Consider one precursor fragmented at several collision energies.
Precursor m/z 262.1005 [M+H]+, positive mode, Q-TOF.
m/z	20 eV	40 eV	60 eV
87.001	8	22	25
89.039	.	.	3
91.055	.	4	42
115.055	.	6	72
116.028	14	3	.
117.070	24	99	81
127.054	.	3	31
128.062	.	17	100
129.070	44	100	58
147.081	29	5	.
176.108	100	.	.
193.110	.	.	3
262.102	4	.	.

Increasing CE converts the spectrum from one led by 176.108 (C11H14NO+) to one led by 128.062 (C10H8+).
Q: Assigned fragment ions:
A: 176.108 C11H14NO+, 147.081 C10H11O+, 129.070 C10H9+, 128.062 C10H8+, 127.054 C10H7+, 117.070 C9H9+, 116.028 C3H6N3S+, 115.055 C9H7+
Q: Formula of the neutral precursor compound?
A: C13H15N3OS
Q: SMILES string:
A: OCC1(NCc2nncs2)Cc2ccccc2C1
